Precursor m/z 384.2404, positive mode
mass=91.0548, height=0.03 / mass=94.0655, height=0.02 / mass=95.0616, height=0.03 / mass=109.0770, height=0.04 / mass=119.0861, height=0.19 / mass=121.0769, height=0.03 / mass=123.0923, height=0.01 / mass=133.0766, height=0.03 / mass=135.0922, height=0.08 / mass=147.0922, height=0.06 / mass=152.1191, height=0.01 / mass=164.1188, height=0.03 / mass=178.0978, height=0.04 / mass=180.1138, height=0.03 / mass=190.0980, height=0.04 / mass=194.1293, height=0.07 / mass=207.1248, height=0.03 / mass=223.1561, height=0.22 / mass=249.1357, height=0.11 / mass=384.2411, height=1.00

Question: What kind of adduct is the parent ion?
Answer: [M+H]+
Question: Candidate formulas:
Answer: C15H35Cl2N7 (+0.1 ppm), C21H29N5O2 (+2.6 ppm), C18H30F5N3 (-7.5 ppm); 35 CHNOPSFCl formulas within 10 ppm
Question: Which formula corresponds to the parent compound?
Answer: C21H29N5O2
Question: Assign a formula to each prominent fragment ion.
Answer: 249.1357 C12H17N4O2+, 223.1561 C11H19N4O+, 194.1293 C10H16N3O+, 135.0922 C8H11N2+, 119.0861 C9H11+
Question: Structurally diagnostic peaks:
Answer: 91.0548 = benzyl/tropylium
Question: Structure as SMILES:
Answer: N(CC1CN(C(=O)NCc2cccc(CC)c2)CC1c1cncn1C)C(C)=O
Question: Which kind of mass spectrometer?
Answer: Bruker timsTOF Pro 2
Question: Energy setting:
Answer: stepped 20/40/60 eV
Question: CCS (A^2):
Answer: 188.2
